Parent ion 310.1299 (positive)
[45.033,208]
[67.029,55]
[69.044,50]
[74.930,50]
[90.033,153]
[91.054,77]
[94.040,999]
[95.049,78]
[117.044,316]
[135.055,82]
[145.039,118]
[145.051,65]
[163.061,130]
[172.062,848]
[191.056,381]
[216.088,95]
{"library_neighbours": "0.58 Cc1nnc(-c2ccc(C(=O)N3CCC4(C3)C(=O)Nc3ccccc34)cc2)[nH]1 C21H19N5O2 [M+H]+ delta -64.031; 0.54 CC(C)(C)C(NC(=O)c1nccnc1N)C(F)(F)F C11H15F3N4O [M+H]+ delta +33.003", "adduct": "[M+H]+", "formula": "C16H15N5O2", "precursor_ion": "C16H16N5O2+", "smiles": "O=C(NCCOc1ccccc1)c1ccc(-n2cccn2)nn1", "instrument": "Orbitrap ID-X", "collision_energy": "60% (normalized)"}
